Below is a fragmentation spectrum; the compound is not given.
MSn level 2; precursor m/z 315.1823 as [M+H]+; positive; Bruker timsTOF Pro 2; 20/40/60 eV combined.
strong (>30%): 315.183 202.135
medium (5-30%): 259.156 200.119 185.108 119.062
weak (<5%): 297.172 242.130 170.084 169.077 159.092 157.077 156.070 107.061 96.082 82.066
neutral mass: 314.1743
formula: C17H22N4O2
rdbe: 9
smiles: CCC(=O)NCC(=O)N1CCC(c2nc3ccccc3[nH]2)CC1
name: N-{2-[4-(1H-1,3-benzodiazol-2-yl)piperidin-1-yl]-2-oxoethyl}propanamide
